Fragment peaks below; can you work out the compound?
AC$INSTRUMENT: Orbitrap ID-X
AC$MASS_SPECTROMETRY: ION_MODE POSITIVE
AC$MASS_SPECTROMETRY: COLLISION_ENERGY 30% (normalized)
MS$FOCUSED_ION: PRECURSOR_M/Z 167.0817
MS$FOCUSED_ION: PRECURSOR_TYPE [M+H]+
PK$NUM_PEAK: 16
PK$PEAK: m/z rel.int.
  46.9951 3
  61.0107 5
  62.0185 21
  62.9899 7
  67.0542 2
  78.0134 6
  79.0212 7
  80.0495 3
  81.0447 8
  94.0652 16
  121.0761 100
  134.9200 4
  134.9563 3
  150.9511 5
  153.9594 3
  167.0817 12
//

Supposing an [M+H]+ ion, M works out to 167.0817 - 1.0073 = 166.0744 Da.
C8H10N2O2 is the only composition matching at 5 ppm (delta +1.2 ppm, RDBE 5).
Annotated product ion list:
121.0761 C7H9N2+, loss of formic acid (or H2O + CO) (CH2O2)
81.0447 C4H5N2+, loss of C4H6O2
Explained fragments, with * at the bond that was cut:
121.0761 *Cn1ccc(C2CC2)n1
81.0447 *Cn1ccc(*)n1
The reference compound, O=C(O)Cn1ccc(C2CC2)n1, has the formula C8H10N2O2.
